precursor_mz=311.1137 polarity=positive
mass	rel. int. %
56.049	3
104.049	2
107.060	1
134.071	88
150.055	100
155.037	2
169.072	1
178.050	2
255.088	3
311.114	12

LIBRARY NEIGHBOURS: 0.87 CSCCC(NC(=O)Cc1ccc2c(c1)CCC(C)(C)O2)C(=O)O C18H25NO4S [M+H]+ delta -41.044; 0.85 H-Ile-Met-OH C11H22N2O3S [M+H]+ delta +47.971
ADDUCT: [M+H]+
NEUTRAL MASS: 310.1066
CANDIDATE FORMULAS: C16H14N4O3 (-0.5 ppm), C11H17F3N4OS (-3.5 ppm), C9H11FN10O2 (+4.4 ppm); 24 CHNOPSFCl formulas within 5 ppm
FORMULA: C16H14N4O3
FRAGMENTS: 150.055 C8H8NO2+; 134.071 C7H8N3+
SMILES: Cc1cn2nc(C(=O)Nc3ccc4c(c3)OCCO4)ccc2n1
NAME: N-(2,3-dihydro-1,4-benzodioxin-6-yl)-2-methylimidazo[1,2-b]pyridazine-6-carboxamide
INSTRUMENT: Orbitrap ID-X
COLLISION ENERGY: NCE 45%
